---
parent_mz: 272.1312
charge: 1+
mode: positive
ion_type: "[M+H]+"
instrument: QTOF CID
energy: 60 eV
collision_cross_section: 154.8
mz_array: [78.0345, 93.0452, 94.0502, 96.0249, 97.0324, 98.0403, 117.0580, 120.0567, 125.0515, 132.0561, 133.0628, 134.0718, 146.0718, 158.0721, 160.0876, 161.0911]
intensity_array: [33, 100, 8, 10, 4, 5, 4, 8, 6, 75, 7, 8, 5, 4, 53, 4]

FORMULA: C14H14FN5
GROUPS: aniline nitrogen; pyridine; aryl fluoride
SMILES: Fc1cccnc1NCCCc1nnc2ccccn12
